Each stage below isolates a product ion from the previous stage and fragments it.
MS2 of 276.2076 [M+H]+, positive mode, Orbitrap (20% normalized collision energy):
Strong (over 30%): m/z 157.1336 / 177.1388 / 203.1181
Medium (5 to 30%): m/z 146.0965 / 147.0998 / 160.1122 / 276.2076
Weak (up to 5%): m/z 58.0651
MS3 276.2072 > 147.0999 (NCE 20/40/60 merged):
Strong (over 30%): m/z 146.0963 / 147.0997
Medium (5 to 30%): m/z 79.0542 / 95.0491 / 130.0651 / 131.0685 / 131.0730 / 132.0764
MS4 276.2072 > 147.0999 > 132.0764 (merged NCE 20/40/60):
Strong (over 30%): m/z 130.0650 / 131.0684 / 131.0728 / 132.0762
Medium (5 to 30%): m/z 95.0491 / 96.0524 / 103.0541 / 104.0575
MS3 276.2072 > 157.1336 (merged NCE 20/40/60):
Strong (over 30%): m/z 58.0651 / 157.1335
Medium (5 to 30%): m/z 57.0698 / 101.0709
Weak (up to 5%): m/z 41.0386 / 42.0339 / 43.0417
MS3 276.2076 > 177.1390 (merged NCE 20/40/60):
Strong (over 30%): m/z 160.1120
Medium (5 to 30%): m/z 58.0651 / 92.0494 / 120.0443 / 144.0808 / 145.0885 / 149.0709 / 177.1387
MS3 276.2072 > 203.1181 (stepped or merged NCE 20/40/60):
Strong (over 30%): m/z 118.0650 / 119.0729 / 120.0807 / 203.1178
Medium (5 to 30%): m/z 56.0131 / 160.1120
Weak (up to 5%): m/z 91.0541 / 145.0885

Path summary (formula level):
C16H26N3O+ -(C8H9N)-> C8H17N2O+
C16H26N3O+ -(C5H9NO)-> C11H17N2+
C16H26N3O+ -(C4H11N)-> C12H15N2O+
- Based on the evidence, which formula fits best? C16H25N3O
- Proposed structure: CCC(C)NC(=O)NCC(C)N1CCc2ccccc21
